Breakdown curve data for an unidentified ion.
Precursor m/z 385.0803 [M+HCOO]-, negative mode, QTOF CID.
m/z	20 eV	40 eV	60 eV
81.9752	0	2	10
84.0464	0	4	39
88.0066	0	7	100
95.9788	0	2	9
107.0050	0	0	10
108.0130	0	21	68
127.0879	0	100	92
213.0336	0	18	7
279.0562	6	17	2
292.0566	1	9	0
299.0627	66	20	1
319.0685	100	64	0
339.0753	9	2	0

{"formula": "C11H15F3N4O3S", "smiles": "CC1CN(S(=O)(=O)c2cnn(CC(F)(F)F)c2)CC1C(N)=O", "name": "(3S,4S)-4-methyl-1-{[1-(2,2,2-trifluoroethyl)-1H-pyrazol-4-yl]sulfonyl}pyrrolidine-3-carboxamide"}
